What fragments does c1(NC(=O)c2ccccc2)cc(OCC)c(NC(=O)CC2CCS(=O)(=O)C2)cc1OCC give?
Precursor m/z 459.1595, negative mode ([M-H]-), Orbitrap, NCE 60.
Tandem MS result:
m/z=241.0603, i=1.00 | m/z=63.9617, i=0.51, id=O2S- | m/z=242.0681, i=0.30 | m/z=137.0346, i=0.18 | m/z=268.0472, i=0.14 | m/z=163.0137, i=0.12 | m/z=225.0655, i=0.09
